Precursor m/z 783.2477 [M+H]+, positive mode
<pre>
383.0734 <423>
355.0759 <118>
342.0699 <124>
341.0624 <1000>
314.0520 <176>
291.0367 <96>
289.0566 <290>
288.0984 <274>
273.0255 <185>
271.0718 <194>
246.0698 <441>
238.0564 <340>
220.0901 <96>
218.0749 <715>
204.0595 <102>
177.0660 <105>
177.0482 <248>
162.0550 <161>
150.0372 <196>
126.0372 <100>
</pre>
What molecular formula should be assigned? C39H39ClN8O6S
Fragment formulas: 341.0624 C17H14ClN4S+; 288.0984 C14H14N3O4+; 246.0698 C12H12N3OS+; 218.0749 C11H12N3S+; 177.0482 C9H9N2S+
SMILES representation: Cc1sc2c(c1C)C(c1ccc(Cl)cc1)=NC(CC(=O)NCCCCCC(=O)NCc1cccc3c1C(=O)N(C1CCC(=O)NC1=O)C3=O)c1nnc(C)n1-2
Known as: PROTAC BET Degrader-10
MS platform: Orbitrap ID-X, MSn scans merged into one pseudo-MS2
Collision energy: NCE 20/40/45/60 merged
